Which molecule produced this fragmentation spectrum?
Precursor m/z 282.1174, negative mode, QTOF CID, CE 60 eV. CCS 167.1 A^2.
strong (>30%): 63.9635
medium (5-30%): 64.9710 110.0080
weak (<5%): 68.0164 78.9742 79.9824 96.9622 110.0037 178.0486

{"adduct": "[M-H]-", "formula": "C14H21NO3S", "smiles": "COC1CCC(NS(=O)(=O)Cc2ccccc2C)C1"}
